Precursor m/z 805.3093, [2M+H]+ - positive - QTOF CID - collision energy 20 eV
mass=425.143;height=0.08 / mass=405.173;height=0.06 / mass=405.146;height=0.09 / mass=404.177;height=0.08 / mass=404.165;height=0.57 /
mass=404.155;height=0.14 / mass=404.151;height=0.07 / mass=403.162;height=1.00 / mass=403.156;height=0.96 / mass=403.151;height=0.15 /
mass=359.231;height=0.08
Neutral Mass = 402.1528
Formula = C18H17F3N8
Precursor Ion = C36H35F6N16+
Rdbe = 13
